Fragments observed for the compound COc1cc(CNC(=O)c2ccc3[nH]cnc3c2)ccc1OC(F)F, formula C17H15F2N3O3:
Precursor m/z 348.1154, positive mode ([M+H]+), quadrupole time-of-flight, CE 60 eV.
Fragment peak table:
strong (>30%): 117.0449 118.0523 145.0400
medium (5-30%): 90.0340 91.0549 137.0601 144.0556
weak (<5%): 89.0389 93.0585 131.0604 132.0688 158.0718 205.0762
Collision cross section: 181.4
